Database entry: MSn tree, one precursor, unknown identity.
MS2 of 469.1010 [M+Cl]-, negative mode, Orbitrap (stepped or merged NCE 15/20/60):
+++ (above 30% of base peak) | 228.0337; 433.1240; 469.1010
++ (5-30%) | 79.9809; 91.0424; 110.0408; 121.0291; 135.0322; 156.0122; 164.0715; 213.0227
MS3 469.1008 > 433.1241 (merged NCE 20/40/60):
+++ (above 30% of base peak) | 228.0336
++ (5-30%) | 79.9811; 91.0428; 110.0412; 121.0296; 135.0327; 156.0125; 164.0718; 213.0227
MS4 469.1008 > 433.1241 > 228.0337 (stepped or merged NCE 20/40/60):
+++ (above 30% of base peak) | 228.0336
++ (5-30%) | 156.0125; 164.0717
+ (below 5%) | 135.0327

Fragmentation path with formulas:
C21H23ClFN2O5S- -(ClH)-> C21H22FN2O5S- -(C12H12FNO)-> C9H10NO4S-
Question: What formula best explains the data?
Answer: C21H23FN2O5S
Question: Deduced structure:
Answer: CCOC(=O)c1cccc(S(=O)(=O)N2CCC(C(=O)Nc3ccc(F)cc3)CC2)c1
